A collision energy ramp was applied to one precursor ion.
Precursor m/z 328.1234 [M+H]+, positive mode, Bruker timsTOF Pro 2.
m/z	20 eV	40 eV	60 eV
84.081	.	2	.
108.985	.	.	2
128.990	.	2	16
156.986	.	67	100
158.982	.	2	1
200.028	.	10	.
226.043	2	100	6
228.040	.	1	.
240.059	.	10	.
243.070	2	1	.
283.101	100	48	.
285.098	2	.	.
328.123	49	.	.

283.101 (C14H17ClFN2O+) dominates at low energy and 156.986 (C7H3ClFO+) at high energy.
fragments: 283.101 C14H17ClFN2O+, 226.043 C11H10ClFNO+, 156.986 C7H3ClFO+, 128.990 C6H3ClF+
formula: C15H19ClFN3O2
smiles: CC(C)(C(N)=O)N1CCN(C(=O)c2c(F)cccc2Cl)CC1
